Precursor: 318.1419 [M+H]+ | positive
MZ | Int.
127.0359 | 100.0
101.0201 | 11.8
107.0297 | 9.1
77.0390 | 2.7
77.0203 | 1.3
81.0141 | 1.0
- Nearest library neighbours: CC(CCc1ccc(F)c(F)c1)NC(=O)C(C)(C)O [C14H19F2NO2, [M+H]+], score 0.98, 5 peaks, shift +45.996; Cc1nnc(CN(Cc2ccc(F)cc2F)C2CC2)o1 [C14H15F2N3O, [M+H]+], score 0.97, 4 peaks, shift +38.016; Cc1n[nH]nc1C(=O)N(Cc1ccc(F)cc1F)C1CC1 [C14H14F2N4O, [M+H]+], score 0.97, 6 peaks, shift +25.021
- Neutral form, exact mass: 317.1340
- Anyone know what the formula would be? C17H17F2N3O
- Interpreted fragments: 127.0359 C7H5F2+
- How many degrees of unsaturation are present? 10
- Annotation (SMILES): O=C(c1cnccn1)N(Cc1c(F)cccc1F)C1CCCC1
- Instrument: Bruker timsTOF Pro 2
- CE: 60 eV
- CCS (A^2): 165.0
